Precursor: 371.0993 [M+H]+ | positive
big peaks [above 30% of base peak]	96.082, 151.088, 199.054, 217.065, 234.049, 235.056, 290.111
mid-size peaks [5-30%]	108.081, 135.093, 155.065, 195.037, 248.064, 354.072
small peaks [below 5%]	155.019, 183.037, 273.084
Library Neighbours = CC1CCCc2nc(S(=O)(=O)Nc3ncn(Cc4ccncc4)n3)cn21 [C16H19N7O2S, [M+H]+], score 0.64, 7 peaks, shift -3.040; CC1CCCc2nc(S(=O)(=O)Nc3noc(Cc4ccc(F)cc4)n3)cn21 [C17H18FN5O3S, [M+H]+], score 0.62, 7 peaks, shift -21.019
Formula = C15H16F2N4O3S
Fragments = 354.072 C15H14F2N3O3S+
Name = 4,5-difluoro-2-{5-methyl-5H,6H,7H,8H-imidazo[1,2-a]pyridine-2-sulfonamido}benzamide
Smiles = c1(F)cc(C(N)=O)c(NS(=O)(=O)c2cn3c(n2)CCCC3C)cc1F
Instrument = Bruker timsTOF Pro 2
Collision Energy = 40 eV
Ccs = 179.3
